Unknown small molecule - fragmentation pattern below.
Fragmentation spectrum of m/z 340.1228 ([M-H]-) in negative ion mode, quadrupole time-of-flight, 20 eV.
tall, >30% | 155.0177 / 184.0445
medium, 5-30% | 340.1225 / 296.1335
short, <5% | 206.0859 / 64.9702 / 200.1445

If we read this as [M-H]-, the neutral should be 340.1228 + 1.0073 = 341.1301 Da.
Formula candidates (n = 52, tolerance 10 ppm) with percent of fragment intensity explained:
C16H23NO5S +1.1 ppm, 100%
C13H24FNO6S -2.2 ppm, 100%
C11H24ClN5O3S +3.6 ppm, 100%
C9H20FN7O4S +5.6 ppm, 100%
C14H20FN5O2S -6.1 ppm, 100%
Tie-break: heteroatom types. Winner C16H23NO5S (+1.1 ppm, RDBE 6); runner-up C13H24FNO6S needs more element kinds.
Main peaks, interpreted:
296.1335 C15H22NO3S-, loss of carbon dioxide (CO2)
206.0859 C8H16NO3S-, loss of C8H6O2
184.0445 C8H10NO2S-, loss of C8H12O3
155.0177 C7H7O2S-, loss of C9H15NO3
Explained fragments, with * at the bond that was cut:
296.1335 *c1ccc(C)cc1S(=O)(=O)N(C)C1CCC(OC)CC1
206.0859 *S(=O)(=O)N(C)C1CCC(OC)CC1
184.0445 *c1ccc(C)cc1S(=O)(=O)N(*)C
155.0177 *c1ccc(C)cc1S(*)(=O)=O
These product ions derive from O=S(=O)(c1cc(C)ccc1C(=O)O)N(C)C1CCC(OC)CC1, molecular formula C16H23NO5S.
